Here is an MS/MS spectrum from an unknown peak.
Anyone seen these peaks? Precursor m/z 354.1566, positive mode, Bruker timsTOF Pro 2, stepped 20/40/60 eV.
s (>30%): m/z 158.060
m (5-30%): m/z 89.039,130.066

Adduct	[M+H]+
Neutral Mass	353.1488
Precursor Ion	C18H20N5O3+
Fragments	158.060 C10H8NO+, 130.066 C9H8N+
Formula	C18H19N5O3
Rdbe	12
Groups	amide; aniline nitrogen; benzene ring; indole; pyrrolidine
Smiles	Cn1c(C(=O)N2CC3COCC3(c3nnc(N)o3)C2)cc2ccccc21
